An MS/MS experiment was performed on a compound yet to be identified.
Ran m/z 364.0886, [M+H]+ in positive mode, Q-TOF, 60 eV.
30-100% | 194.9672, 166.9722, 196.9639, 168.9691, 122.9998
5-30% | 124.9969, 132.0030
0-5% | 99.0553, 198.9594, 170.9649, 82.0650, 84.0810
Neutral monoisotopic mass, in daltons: 363.0808. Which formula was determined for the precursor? C17H19ClN3O2S+. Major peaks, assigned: 194.9672 C9H4ClOS+, 166.9722 C8H4ClS+, 132.0030 C8H4S+. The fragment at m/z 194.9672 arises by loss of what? C8H15N3O. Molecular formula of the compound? C17H18ClN3O2S. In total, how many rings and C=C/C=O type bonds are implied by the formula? 10. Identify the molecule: 1-[1-(4-chloro-1-benzothiophene-2-carbonyl)piperidin-3-yl]imidazolidin-2-one. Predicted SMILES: O=C(c1cc2c(Cl)cccc2s1)N1CCCC(N2CCNC2=O)C1.
